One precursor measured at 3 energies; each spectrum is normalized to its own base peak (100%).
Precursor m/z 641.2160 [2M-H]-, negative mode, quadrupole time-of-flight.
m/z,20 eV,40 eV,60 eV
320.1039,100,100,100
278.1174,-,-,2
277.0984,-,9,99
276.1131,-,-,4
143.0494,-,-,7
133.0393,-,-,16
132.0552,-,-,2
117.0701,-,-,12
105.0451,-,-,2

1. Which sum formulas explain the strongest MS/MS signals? 320.1039 C18H14N3O3-, 133.0393 C7H5N2O-, 117.0701 C9H9-
2. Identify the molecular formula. C18H15N3O3
3. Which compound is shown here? N-[4-(5-oxo-4,5-dihydro-1,2,4-oxadiazol-3-yl)phenyl]-2-phenylcyclopropane-1-carboxamide
4. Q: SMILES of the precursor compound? O=C(Nc1ccc(-c2noc(=O)[nH]2)cc1)C1CC1c1ccccc1
